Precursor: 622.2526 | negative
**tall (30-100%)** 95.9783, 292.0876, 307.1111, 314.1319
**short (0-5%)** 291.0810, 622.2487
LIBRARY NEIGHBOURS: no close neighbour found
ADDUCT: [M-H]-
FORMULA: C32H41N5O4S2
CLASS: Benzene and substituted derivatives / Toluenes
GROUPS: amide; methoxy; secondary amine; benzene ring; piperazine; thiazole
SMILES: COc1cc(C)c(Sc2cnc(NC(=O)c3ccc(CNC(C)C(C)(C)C)cc3)s2)cc1C(=O)N1CCN(C(C)=O)CC1
INSTRUMENT: Orbitrap ID-X
COLLISION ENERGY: NCE 45
